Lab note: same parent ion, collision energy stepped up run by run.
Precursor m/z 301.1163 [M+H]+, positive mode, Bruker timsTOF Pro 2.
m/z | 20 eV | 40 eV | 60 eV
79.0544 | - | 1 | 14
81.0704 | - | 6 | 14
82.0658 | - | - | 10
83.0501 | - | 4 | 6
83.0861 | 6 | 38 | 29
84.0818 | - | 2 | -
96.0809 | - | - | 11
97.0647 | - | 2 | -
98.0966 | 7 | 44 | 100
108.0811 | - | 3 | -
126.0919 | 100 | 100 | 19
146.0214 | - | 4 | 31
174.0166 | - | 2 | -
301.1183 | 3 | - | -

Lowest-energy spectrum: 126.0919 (C7H12NO+) on top. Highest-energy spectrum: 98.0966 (C6H12N+) on top.
1. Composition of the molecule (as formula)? C14H15F3N2O2
2. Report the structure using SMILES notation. O=C(Nc1cc(F)c(F)c(F)c1)C(=O)N1CCCCCC1
